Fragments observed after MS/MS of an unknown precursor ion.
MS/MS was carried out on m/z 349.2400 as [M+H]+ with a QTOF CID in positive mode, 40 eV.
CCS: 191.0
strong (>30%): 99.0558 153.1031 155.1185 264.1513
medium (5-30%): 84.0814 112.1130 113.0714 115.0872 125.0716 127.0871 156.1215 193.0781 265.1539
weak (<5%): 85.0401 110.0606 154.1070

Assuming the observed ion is [M+H]+, M is 349.2400 - 1.0073 = 348.2327 Da.
19 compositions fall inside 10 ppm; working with C19H29FN4O (+0.5 ppm; RDBE 7).
Interpretation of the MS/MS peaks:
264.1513 C14H19FN3O+, loss of C5H11N
155.1185 C8H15N2O+, loss of C11H15FN2
153.1031 C8H13N2O+, loss of C11H17FN2
113.0714 C5H9N2O+, loss of C14H21FN2
112.1130 C7H14N+, loss of C12H16FN3O
99.0558 C4H7N2O+, loss of C15H23FN2
84.0814 C5H10N+, loss of C14H20FN3O; tetrahydropyridinium (piperidine type)
Substructure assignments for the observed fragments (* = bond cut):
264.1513 *CCNC(=O)N1CCC(Nc2ccccc2F)CC1
155.1185 *C(=O)NCCN(CC)C1CC1
153.1031 *C(=O)NCCN(CC)C1CC1
113.0714 *C(=O)NCCN(*)CC
So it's CCN(CCNC(=O)N1CCC(Nc2ccccc2F)CC1)C1CC1, which fits C19H29FN4O.
